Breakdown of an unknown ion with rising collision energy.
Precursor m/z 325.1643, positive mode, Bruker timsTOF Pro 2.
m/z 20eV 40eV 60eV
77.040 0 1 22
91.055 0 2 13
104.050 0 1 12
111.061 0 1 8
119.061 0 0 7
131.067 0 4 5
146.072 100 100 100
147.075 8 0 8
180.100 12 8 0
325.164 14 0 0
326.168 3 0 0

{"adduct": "[M+H]+", "fragments": "180.100 C8H13F3N+, 146.072 C8H8N3+, 91.055 C7H7+, 77.040 C6H5+", "formula": "C16H19F3N4", "smiles": "FC(F)(F)C1CCCC(NCc2nncn2-c2ccccc2)C1"}
